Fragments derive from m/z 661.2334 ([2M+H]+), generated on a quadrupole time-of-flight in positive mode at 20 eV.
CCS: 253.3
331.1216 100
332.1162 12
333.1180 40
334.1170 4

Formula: C18H19ClN2O2
Precursor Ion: C36H39Cl2N4O4+
Fragments: 331.1216 C18H20ClN2O2+
